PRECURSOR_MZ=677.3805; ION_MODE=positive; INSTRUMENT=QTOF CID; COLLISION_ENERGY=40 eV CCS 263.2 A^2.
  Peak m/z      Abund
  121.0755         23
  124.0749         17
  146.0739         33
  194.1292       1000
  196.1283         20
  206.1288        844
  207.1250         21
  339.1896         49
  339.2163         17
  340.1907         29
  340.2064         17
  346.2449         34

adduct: [2M+H]+
neutral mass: 338.1855
formula: C18H22N6O
rdbe: 11
smiles: N#Cc1ccc(C)nc1NCC1CCC(=O)N(C)C1c1cnn(C)c1
